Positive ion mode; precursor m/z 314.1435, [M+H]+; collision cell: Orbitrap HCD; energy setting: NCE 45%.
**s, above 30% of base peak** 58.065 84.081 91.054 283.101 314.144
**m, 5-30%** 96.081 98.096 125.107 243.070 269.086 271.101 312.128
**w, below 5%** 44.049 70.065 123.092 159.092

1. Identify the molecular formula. C16H19N5S
2. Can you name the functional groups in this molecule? tertiary amine; benzene ring; piperidine
3. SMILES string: CN1CCCC(c2nnc3sc(Cc4ccccc4)nn23)C1
